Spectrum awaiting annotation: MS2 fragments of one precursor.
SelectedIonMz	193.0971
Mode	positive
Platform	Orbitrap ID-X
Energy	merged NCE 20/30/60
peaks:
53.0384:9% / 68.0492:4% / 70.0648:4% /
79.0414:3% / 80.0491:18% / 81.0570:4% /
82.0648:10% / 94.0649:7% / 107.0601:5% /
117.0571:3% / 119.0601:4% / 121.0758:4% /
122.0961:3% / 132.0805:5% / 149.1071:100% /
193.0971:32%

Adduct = [M+H]+
Precursor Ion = C10H13N2O2+
Neutral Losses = CO2 (carbon dioxide) to 149.1071; C3H6O2 (C3H6O2 (methyl acetate or propionic acid)) to 119.0601
Formula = C10H12N2O2
Smiles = C1CCCN1c1cnccc1C(=O)O
